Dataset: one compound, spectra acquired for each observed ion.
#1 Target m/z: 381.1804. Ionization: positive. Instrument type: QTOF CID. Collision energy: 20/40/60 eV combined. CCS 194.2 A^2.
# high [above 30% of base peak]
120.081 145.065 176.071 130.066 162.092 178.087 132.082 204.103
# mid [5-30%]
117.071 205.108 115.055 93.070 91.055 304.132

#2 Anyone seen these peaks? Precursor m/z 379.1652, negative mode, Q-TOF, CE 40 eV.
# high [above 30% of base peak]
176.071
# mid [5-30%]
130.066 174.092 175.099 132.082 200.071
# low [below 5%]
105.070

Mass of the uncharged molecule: 380.1731 from 381.1804 as [M+H]+; 380.1725 from 379.1652 as [M-H]-.
{"formula": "C22H24N2O4", "fragments": "from the [M+H]+ precursor, 176.071 C10H10NO2+, 162.092 C10H12NO+, 145.065 C10H9O+, 130.066 C9H8N+, 120.081 C8H10N+", "smiles": "CC(=O)NC(CC(=O)N1Cc2ccccc2CC1C(=O)O)c1ccc(C)cc1"}
